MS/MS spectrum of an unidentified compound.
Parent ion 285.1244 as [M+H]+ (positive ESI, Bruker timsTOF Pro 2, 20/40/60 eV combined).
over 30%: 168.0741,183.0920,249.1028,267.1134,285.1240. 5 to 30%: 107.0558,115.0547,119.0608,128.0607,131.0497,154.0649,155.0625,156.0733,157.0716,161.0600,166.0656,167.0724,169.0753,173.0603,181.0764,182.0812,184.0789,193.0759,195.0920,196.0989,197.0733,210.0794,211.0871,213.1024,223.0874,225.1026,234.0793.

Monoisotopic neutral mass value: 284.1161. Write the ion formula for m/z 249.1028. C16H13N2O+. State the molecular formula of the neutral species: C16H16N2O3. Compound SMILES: CC(=Cc1cccc(OCCC(=O)O)c1)c1cnccn1.
